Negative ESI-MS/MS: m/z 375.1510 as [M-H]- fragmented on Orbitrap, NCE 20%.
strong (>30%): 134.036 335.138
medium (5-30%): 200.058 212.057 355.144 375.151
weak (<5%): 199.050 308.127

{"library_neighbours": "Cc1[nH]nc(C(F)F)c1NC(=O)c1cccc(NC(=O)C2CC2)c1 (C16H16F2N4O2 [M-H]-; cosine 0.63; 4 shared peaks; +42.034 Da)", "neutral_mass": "376.1572", "candidate_formulas": "C12H26F2N4O5S (-2.4 ppm), C17H26ClF5O (-2.5 ppm), C16H18F2N8O (+3.0 ppm), C17H32Cl2F2S (+3.4 ppm), C17H26ClFN2O4 (+4.7 ppm); 48 CHNOPSFCl formulas within 5 ppm", "formula": "C16H18F2N8O", "fragments": "355.144 C16H16FN8O-, 335.138 C16H15N8O-, 308.127 C15H14N7O-, 212.057 C10H6N5O-, 200.058 C9H6N5O-, 134.036 C6H4N3O-", "smiles": "O=C(Nc1cnn(Cc2nnc3n2CCCC3)c1)c1ccnn1CC(F)F"}
